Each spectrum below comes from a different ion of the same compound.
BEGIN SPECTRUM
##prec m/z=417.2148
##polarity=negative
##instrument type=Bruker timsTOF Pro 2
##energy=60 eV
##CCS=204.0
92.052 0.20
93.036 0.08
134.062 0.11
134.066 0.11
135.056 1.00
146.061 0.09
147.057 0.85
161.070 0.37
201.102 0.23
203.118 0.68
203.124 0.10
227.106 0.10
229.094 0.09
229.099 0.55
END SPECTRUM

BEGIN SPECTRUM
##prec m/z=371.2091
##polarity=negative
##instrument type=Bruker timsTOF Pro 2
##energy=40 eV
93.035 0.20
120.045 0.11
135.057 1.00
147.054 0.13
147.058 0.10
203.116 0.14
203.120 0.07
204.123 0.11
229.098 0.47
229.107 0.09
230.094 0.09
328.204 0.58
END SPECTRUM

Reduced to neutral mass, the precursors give 372.2166 from 417.2148 as [M+HCOO]-; 372.2164 from 371.2091 as [M-H]-.
Best-fit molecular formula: C20H28N4O3. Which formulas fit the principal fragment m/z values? from the [M-H]- precursor, 328.204 C19H26N3O2-, 229.098 C13H13N2O2-, 135.057 C7H7N2O-, 120.045 C7H6NO-, 93.035 C6H5O-. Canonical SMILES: CC1CCCN(C(=O)C2CCN(C(=O)c3cccc(NC(N)=O)c3)CC2)C1.
